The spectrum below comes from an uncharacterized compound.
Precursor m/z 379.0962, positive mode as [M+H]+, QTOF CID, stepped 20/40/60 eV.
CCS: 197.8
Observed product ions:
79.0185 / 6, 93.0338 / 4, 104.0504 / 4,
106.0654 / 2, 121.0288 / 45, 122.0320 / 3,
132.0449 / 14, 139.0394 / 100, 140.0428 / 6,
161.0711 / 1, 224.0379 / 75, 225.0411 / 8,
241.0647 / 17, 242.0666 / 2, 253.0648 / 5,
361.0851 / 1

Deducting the [M+H]+ adduct from the precursor gives 379.0962 - 1.0073 = 378.0889 Da.
Formula: C17H18N2O6S, +1.0 ppm, RDBE 10 (one of 163 candidates at 10 ppm).
Subformula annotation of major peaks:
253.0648 C11H13N2O3S+, loss of C6H6O3
241.0647 C10H13N2O3S+, loss of C7H6O3
224.0379 C10H10NO3S+, loss of C7H9NO3
139.0394 C7H7O3+, loss of C10H12N2O3S
132.0449 C8H6NO+, loss of C9H13NO5S
121.0288 C7H5O2+, loss of C10H14N2O4S
79.0185 C5H3O+, loss of C12H16N2O5S
Rough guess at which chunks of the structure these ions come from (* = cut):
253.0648 *CNC(=O)c1ccc(N2CCCS2(=O)=O)cc1
241.0647 *NC(=O)c1ccc(N2CCCS2(=O)=O)cc1
224.0379 *C(=O)c1ccc(N2CCCS2(=O)=O)cc1
139.0394 *Cc1cc(C(=O)O)c(C)o1
Formula C17H18N2O6S - structure O=C(NCc1cc(C(=O)O)c(C)o1)c1ccc(N2CCCS2(=O)=O)cc1.
